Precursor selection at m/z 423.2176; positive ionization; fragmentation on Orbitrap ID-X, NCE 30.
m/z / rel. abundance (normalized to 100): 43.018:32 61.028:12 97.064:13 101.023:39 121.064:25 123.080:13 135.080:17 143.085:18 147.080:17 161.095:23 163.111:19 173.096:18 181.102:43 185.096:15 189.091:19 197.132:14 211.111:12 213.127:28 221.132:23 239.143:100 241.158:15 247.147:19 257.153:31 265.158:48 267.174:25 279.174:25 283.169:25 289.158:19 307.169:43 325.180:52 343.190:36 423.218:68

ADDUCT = [M+H]+
FORMULA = C23H31FO6
SMILES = CC(=O)OCC(=O)C1(O)CCC2C3CCC4=CC(=O)CCC4(C)C3(F)C(O)CC21C
NAME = Fludrocortisone acetate
